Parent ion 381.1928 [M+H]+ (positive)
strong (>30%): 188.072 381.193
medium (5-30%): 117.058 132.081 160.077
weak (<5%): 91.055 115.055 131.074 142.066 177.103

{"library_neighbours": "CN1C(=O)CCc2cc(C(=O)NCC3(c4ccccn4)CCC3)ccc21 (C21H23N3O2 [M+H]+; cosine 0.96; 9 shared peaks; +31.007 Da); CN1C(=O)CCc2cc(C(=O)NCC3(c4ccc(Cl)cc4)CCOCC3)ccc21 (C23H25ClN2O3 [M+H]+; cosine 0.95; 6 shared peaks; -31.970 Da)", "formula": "C21H24N4O3", "fragments": "188.072 C11H10NO2+, 160.077 C10H10NO+, 132.081 C9H10N+, 117.058 C8H7N+", "smiles": "CN1C(=O)CCc2cc(C(=O)NCc3cccc(N4CCOCC4)n3)ccc21", "instrument": "Bruker timsTOF Pro 2", "collision_energy": "stepped 20/40/60 eV", "ccs": "199.1"}
